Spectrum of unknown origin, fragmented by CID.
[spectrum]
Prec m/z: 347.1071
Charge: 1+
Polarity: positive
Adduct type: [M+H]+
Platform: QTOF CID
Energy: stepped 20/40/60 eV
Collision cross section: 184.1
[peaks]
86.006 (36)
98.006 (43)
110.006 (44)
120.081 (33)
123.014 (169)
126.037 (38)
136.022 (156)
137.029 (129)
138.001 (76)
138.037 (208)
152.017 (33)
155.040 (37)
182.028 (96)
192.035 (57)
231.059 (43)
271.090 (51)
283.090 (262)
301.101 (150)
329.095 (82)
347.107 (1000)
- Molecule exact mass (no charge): 346.0987
- What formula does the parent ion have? C17H19N2O4S+
- Which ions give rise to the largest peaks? 301.101 C16H17N2O2S+, 283.090 C16H15N2OS+, 138.037 C7H8NS+, 136.022 C7H6NS+, 123.014 C6H5NS+
- Which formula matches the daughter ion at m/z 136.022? C7H6NS+
- Which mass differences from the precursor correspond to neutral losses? CH2O2 (formic acid (or H2O + CO)) to 301.101
- Which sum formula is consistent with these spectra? C17H18N2O4S
- What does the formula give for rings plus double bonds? 10
- Which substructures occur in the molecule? carboxylic acid, amide, benzene ring, thiazole
- Candidate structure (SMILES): O=C(NC(Cc1ccccc1)C(=O)O)c1cnc(C2CCCO2)s1
